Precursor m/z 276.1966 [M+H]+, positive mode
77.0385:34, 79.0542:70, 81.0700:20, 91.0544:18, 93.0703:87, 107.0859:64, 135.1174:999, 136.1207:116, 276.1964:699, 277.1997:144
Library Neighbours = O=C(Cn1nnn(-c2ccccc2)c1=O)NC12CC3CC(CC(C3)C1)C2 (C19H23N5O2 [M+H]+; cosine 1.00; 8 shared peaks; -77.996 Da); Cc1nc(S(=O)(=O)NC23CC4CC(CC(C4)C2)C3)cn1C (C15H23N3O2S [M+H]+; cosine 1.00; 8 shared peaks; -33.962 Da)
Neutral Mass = 275.1885
Formula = C17H25NO2
Fragments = 135.1174 C10H15+; 93.0703 C7H9+; 79.0542 C6H7+
Groups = amide
Smiles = O=C(NC1CC2CCC1O2)C12CC3CC(CC(C3)C1)C2
Name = N-{7-oxabicyclo[2.2.1]heptan-2-yl}adamantane-1-carboxamide
Instrument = Bruker timsTOF Pro 2
Collision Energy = stepped 20/40/60 eV
Ccs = 166.4
